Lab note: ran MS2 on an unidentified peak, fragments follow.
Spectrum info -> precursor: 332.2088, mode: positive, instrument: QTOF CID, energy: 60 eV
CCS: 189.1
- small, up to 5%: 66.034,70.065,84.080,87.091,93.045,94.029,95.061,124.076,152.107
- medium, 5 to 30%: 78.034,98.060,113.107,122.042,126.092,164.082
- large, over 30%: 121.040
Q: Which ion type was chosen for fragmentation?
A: [M+H]+
Q: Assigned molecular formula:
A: C17H25N5O2
Q: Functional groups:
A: amide; tertiary amine; urea; pyridine; piperazine
Q: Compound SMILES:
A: O=C(NCCN1CCN(C(=O)C2CCC2)CC1)Nc1cccnc1
